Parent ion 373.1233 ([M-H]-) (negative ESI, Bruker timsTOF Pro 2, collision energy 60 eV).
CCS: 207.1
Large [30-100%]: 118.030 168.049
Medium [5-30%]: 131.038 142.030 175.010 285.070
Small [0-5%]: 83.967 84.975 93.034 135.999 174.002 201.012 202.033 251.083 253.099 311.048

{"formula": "C19H22N2O4S", "smiles": "CC(C)Oc1ccc(-c2nc(C(=O)N3CCCCC3C(=O)O)cs2)cc1"}
